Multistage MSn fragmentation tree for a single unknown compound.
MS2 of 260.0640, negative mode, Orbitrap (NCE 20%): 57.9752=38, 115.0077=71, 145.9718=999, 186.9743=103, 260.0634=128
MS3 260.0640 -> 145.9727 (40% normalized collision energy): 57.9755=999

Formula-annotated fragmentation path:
C8H14N5OS2- -(C6H12NO)-> C2H2N4S2-
Selected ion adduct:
[M-H]-
Candidate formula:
C8H15N5OS2
Structure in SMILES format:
CCN(CC)C(=O)CSc1n[nH]c(=S)n1N
